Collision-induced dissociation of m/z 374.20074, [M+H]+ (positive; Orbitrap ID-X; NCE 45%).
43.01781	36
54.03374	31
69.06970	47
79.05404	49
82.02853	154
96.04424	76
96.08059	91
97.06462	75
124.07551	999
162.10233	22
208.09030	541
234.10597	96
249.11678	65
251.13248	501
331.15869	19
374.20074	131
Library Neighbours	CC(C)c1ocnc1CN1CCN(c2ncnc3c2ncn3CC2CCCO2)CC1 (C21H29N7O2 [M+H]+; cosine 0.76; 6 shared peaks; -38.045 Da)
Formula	C19H27N5OS
Fragments	251.13248 C12H19N4S+; 249.11678 C12H17N4S+; 234.10597 C12H16N3S+; 208.09030 C10H14N3S+; 124.07551 C7H10NO+; 96.08059 C6H10N+; 96.04424 C5H6NO+; 82.02853 C4H4NO+
Groups	tertiary amine, thioether, piperazine, pyrimidine
Smiles	c1(C(C)C)ocnc1CN1CCN(c2cc(C3CC3)nc(SC)n2)CC1
